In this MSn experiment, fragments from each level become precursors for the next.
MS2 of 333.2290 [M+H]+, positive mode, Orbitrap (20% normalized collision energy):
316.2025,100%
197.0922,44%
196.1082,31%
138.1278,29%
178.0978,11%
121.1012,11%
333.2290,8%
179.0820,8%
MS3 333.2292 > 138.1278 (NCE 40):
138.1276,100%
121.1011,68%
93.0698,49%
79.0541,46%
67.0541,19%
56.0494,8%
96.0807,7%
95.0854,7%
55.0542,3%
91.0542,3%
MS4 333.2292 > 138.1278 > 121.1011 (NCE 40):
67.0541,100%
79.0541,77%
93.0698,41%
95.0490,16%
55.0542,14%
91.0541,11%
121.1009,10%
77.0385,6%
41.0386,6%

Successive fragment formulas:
C18H29N4O2+ -(C9H13N3O2)-> C9H16N+ -(H3N)-> C9H13+
1. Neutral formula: C18H28N4O2
2. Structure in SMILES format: Cc1nc(C(C)C)[nH]c(=O)c1C(=O)NC1C2CCCC1CC(N)C2
